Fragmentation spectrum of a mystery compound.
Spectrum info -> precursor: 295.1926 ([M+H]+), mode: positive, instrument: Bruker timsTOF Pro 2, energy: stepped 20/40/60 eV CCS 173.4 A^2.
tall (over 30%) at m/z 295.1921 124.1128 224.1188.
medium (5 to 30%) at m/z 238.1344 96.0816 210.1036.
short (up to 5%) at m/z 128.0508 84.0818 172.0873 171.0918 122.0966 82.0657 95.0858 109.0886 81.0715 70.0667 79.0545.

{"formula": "C18H22N4", "groups": "tertiary amine; aniline nitrogen; benzene ring; piperidine; pyrimidine", "smiles": "c1ccc(-c2cc(NC3CCN(C4CC4)CC3)ncn2)cc1"}
